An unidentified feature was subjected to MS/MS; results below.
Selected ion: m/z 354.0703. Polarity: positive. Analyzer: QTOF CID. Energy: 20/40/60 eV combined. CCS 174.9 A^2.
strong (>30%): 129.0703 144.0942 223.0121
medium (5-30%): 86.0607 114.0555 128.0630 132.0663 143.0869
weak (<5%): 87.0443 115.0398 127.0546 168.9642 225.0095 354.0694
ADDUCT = [M+H]+
NEUTRAL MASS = 353.0627
PRECURSOR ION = C16H21BrNO3+
FORMULA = C16H20BrNO3
SMILES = C1(NC(=O)C(C)(C)C(=O)O)CCCCc2cc(Br)ccc21
